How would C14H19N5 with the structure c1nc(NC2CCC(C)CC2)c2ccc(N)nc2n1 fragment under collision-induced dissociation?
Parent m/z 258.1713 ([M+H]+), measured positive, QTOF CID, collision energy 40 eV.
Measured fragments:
mz_array = [91.0297, 118.0405, 135.0671, 145.0511, 162.0778]
intensity_array = [2.8, 38.9, 12.6, 42.3, 100.0]
label = ["", "", "", "C7H5N4+", "C7H8N5+"]
CCS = 164.8
